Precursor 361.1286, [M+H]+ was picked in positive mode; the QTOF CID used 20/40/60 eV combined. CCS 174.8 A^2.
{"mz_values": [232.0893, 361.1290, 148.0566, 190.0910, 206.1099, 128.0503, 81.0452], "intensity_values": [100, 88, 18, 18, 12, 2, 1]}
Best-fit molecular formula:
C15H16F4N4O2
Canonical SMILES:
Cc1nccn1-c1ccc(CNC(=O)NCC(O)C(F)(F)F)cc1F
